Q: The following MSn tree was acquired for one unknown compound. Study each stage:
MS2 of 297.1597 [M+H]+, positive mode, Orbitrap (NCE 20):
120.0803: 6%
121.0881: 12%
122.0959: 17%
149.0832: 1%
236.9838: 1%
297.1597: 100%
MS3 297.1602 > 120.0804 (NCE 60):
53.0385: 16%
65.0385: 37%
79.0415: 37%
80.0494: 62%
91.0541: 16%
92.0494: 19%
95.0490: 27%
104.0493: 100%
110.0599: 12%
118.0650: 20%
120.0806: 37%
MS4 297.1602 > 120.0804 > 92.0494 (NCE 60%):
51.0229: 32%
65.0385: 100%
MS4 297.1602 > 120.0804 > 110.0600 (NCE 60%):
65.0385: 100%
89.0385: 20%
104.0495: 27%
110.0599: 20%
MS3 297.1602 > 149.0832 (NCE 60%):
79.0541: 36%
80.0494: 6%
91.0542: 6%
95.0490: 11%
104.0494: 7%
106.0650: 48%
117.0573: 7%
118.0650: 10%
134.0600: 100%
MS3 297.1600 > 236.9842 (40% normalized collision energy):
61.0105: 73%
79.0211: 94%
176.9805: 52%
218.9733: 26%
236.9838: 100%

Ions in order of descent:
C18H21N2O2+ -(C10H11NO2)-> C8H10N+ -(C2H4)-> C6H6N+
C18H21N2O2+ -(C9H10NO)-> C9H11NO+
Q: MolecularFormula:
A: C18H20N2O2
Q: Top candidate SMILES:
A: COc1ccc2c(c1)CCN2C(=O)C(C)(C)c1cccnc1
Q: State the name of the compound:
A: 1-(5-methoxy-2,3-dihydro-1H-indol-1-yl)-2-methyl-2-(pyridin-3-yl)propan-1-one
